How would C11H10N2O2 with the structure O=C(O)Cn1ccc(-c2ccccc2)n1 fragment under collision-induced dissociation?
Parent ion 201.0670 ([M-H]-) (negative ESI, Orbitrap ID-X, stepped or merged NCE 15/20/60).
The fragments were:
high, above 30% of base peak: 155.061 [C10H7N2-], 157.076 [C10H9N2-], 201.066 [C11H9N2O2-] | mid, 5-30%: 143.061 [C9H7N2-], 173.071 [C10H9N2O-], 101.039, 199.051 | low, below 5%: 154.054
